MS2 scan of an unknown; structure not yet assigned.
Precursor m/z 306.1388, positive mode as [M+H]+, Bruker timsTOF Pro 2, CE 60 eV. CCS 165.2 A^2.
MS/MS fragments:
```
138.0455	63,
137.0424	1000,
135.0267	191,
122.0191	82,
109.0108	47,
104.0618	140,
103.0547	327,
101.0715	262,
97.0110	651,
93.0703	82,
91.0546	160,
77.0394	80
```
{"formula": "C14H19N5OS", "smiles": "CC(Cn1cncn1)NC(=O)NC1CCCc2sccc21"}
